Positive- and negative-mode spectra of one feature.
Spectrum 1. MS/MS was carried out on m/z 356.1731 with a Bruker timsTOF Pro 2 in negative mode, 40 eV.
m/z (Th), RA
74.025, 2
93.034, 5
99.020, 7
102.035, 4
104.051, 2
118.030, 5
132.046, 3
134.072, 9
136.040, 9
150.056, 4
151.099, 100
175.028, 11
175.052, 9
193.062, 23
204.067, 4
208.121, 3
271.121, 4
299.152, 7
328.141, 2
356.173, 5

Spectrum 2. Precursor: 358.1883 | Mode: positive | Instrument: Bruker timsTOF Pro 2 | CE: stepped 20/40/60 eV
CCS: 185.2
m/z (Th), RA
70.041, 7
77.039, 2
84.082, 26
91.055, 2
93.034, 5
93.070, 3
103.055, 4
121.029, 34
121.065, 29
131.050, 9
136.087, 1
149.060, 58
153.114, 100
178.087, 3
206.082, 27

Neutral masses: 357.1804 from 356.1731 as [M-H]-; 357.1810 from 358.1883 as [M+H]+.
What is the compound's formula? C18H23N5O3. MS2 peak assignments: from the [M-H]- precursor, 193.062 C9H9N2O3-; 175.052 C9H7N2O2-; 175.028 C7H3N4O2-; 151.099 C7H11N4-; 134.072 C7H8N3-. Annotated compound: 2-ethoxy-N-{2-oxo-2-[2-(1H-1,2,4-triazol-3-yl)piperidin-1-yl]ethyl}benzamide. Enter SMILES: CCOc1ccccc1C(=O)NCC(=O)N1CCCCC1c1nc[nH]n1.
